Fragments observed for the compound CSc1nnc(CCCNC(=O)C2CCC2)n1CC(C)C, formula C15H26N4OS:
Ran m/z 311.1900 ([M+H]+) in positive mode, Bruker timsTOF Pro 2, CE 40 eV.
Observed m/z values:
- '156.060': 999 = C6H10N3S+
- '158.056': 55
- '173.086': 55 = C6H13N4S+
- '212.122': 220 = C10H18N3S+
- '229.149': 73 = C10H21N4S+
Ion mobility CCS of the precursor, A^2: 178.5
